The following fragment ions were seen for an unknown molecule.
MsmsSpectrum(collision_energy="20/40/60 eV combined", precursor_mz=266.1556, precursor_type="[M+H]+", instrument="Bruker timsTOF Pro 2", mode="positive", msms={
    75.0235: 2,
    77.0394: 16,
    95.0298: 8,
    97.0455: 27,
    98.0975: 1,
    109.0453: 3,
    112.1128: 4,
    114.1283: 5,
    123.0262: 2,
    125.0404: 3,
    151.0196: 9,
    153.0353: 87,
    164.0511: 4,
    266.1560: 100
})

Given [M+H]+, one obtains M = 266.1556 - 1.0073 = 265.1483 Da.
For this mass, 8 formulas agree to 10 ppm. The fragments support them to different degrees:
C8H20FN7S -0.6 ppm, 23%
C15H20FNO2 +1.9 ppm, 99%
C18H19NO +6.3 ppm, 16%
C15H23NOS -6.5 ppm, 16%
C8H17F2N7O +7.8 ppm, 24%
Unlike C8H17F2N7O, C15H20FNO2 can explain m/z 153.0353, namely as C8H6FO2+.
The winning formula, C15H20FNO2, shows a +1.9 ppm deviation and RDBE 6.
Fragment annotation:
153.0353 C8H6FO2+, loss of C7H15N
151.0196 C8H4FO2+, loss of C7H17N
114.1283 C7H16N+, loss of C8H5FO2
97.0455 C6H6F+, loss of C9H15NO2
95.0298 C6H4F+, loss of C9H17NO2
Structural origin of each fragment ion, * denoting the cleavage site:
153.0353 *Cc1ccc(F)cc1C(=O)O
151.0196 *Cc1ccc(F)cc1C(=O)O
114.1283 *N1CCC(C)CC1C
97.0455 *c1ccc(F)cc1*
On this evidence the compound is rac-2-{[(2R,4R)-2,4-dimethylpiperidin-1-yl]methyl}-5-fluorobenzoic acid (C15H20FNO2), SMILES O=C(O)c1cc(F)ccc1CN1CCC(C)CC1C.
Configuration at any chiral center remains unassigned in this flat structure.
